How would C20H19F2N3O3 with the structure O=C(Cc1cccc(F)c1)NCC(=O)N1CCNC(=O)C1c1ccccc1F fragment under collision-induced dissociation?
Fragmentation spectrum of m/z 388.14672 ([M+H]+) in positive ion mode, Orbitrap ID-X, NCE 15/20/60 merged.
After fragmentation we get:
44.04933 : 6; 72.04406 : 9; 99.05509 : 2; 109.04458 : 15; 124.05544 : 36;
166.06638 : 3; 167.09798 : 33; 194.06130 : 8; 195.09281 : 100
